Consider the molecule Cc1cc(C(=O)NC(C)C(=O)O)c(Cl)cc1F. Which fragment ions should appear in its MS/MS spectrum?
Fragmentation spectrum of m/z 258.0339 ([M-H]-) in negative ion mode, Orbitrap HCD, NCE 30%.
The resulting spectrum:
strong (>30%): 41.998 [CNO-] 114.019 [C4H4NO3-] 143.006 [C7H5ClF-] 163.043 [C9H6FNO-] 178.066 [C10H9FNO-] 258.033 [C11H10ClFNO3-]
